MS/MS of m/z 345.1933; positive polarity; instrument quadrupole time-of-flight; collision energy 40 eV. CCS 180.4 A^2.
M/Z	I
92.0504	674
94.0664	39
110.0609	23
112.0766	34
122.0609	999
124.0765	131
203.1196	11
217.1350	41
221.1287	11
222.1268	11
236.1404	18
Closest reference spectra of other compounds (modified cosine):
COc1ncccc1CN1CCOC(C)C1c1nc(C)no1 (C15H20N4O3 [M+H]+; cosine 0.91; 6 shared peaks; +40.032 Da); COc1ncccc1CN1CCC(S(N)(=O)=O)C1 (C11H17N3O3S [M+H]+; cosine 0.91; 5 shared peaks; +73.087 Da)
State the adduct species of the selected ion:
[M+H]+
Possible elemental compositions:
C12H26F2N4O5 (-3.2 ppm), C18H24N4O3 (+3.4 ppm), C15H28N4O3S (-6.4 ppm), C23H24N2O (-8.3 ppm); 42 CHNOPSFCl formulas within 10 ppm
Based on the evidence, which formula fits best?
C18H24N4O3
Elemental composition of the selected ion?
C18H25N4O3+
Major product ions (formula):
217.1350 C13H17N2O+; 124.0765 C7H10NO+; 122.0609 C7H8NO+; 94.0664 C6H8N+; 92.0504 C6H6N+
Structure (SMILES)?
COc1ccncc1CN1CCCC(O)(Cc2nc(C3CC3)no2)C1
Identified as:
3-[(3-cyclopropyl-1,2,4-oxadiazol-5-yl)methyl]-1-[(4-methoxypyridin-3-yl)methyl]piperidin-3-ol
